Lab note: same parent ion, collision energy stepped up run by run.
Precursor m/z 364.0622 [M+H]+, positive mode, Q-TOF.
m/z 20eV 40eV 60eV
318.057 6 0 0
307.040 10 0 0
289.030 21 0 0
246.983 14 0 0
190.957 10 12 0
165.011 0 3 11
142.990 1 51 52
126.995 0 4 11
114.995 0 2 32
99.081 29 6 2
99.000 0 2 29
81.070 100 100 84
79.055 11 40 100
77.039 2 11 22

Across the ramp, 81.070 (C6H9+) is the base peak at the low end and 79.055 (C6H7+) at the high end.
fragments	289.030 C12H14ClO4S+, 246.983 C9H8ClO4S+, 190.957 C6H4ClO3S+, 165.011 C9H6ClO+, 126.995 C6H4ClO+, 99.081 C6H11O+, 99.000 C5H4Cl+, 81.070 C6H9+
formula	C14H18ClNO6S
smiles	O=C(O)CNS(=O)(=O)c1cc(Cl)ccc1OCC1CCCCO1
